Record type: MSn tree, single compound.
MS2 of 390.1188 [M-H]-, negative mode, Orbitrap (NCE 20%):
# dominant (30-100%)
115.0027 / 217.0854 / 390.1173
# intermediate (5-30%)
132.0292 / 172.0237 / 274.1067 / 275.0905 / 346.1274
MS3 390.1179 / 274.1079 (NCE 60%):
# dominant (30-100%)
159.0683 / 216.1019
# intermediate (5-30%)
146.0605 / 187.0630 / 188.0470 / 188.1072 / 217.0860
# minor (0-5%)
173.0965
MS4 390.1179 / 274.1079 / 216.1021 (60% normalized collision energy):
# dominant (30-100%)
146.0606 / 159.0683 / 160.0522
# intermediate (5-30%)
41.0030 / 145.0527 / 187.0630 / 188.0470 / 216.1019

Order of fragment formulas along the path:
C19H20NO8-, minus C4H4O4 gives C15H16NO4-, minus C2H2O2 gives C13H14NO2-
{"formula": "C19H21NO8", "smiles": "CCCc1cc(=O)oc2c(C)c(OCC(=O)NC(CC(=O)O)C(=O)O)ccc12", "name": "EiM07-16913"}
